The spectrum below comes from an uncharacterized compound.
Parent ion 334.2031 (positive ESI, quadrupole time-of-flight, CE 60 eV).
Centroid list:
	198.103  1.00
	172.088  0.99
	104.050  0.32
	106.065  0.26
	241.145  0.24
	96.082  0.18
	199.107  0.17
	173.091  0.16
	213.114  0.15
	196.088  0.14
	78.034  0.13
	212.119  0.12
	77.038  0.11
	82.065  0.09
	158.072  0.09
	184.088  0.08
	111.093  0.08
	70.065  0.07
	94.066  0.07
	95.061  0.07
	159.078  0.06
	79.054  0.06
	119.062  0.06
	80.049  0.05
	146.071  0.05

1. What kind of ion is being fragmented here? [M+H]+
2. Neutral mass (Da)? 333.1953
3. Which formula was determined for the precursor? C20H24N5+
4. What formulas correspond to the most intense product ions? 198.103 C12H12N3+; 172.088 C10H10N3+; 104.050 C7H6N+
5. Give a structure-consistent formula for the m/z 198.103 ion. C12H12N3+
6. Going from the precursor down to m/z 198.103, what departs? C8H12N2
7. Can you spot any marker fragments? 77.038 = phenyl
8. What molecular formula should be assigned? C20H23N5
9. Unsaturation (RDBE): 12
10. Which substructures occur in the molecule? tertiary amine; benzene ring; pyridine; piperidine
11. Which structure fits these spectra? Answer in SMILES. c1ccc(-c2nc(C3CCCN(CCc4cccnc4)C3)n[nH]2)cc1
